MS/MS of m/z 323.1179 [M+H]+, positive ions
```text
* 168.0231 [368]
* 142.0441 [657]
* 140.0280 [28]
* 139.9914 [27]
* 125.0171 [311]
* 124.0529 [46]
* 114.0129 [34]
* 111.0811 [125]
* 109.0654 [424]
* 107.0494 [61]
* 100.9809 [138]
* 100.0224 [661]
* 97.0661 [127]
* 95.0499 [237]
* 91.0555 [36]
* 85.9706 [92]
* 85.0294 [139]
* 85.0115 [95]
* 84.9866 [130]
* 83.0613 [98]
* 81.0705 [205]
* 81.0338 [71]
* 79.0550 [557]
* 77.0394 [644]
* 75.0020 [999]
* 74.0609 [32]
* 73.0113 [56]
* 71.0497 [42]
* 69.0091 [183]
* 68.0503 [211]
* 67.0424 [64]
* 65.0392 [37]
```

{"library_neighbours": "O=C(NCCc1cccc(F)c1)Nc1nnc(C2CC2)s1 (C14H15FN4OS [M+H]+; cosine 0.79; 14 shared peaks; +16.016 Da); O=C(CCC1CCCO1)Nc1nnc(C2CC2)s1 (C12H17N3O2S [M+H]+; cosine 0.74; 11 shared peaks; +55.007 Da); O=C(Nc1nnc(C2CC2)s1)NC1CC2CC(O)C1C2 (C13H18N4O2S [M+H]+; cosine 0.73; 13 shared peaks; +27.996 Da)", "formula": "C14H18N4O3S", "groups": "methoxy, urea, furan", "smiles": "COCC(NC(=O)Nc1nnc(C2CC2)s1)c1ccc(C)o1", "instrument": "Bruker timsTOF Pro 2", "collision_energy": "60 eV", "ccs": "180.0"}
